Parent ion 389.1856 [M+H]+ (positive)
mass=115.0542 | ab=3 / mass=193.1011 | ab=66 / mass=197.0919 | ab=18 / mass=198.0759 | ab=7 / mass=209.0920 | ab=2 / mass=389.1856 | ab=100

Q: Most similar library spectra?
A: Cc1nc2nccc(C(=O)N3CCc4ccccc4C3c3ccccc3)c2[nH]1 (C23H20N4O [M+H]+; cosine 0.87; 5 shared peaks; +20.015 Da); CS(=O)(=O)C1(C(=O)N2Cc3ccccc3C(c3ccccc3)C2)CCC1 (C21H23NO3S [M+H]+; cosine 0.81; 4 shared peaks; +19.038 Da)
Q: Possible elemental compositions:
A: C24H24N2O3 (-1.0 ppm), C19H33ClN2S2 (+2.5 ppm), C17H24N8OS (-2.7 ppm), C10H29N8O4PS (+3.4 ppm), C15H33ClN2O5S (-4.0 ppm); 47 CHNOPSFCl formulas within 5 ppm
Q: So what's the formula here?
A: C24H24N2O3
Q: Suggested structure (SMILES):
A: O=C(c1coc(C2CCOCC2)n1)N1Cc2ccccc2C(c2ccccc2)C1
Q: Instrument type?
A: Orbitrap ID-X
Q: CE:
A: NCE 20
